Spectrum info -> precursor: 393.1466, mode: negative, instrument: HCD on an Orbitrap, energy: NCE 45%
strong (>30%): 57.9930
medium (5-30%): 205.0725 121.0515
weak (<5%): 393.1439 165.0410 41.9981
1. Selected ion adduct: [M-H]-
2. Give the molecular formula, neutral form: C20H19FN6O2
3. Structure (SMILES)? O=C(NO)c1cnc(N2CC3C(C2)C3NCc2ccc3cc(F)ccc3n2)nc1
4. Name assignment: Nanatinostat
